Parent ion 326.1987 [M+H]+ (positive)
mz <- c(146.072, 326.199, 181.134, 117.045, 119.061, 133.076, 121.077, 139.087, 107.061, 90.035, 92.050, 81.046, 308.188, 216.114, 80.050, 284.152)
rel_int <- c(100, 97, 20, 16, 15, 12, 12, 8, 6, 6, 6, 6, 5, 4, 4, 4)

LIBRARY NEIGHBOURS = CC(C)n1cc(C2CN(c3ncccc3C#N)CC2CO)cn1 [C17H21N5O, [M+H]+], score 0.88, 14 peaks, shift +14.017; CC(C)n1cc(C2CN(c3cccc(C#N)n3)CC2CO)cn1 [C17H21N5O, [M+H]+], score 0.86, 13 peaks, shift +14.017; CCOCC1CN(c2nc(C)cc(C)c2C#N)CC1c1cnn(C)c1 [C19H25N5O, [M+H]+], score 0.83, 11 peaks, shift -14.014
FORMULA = C18H23N5O
SMILES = Cc1ccnc(N2CC(CO)C(c3cnn(C(C)C)c3)C2)c1C#N
INSTRUMENT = Bruker timsTOF Pro 2
COLLISION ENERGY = 20/40/60 eV combined
CCS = 187.9
